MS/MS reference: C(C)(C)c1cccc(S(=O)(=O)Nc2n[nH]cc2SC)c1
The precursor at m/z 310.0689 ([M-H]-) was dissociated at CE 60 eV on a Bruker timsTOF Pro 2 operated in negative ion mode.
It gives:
63.962(0.19), 69.975(0.03), 81.975(1.00), 84.986(0.09), 95.978(0.49), 111.997(0.69), 112.003(0.11), 119.049(0.03), 119.084(0.04), 135.034(0.03), 151.058(0.55), 175.073(0.02), 183.046(0.15)
Collision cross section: 170.0
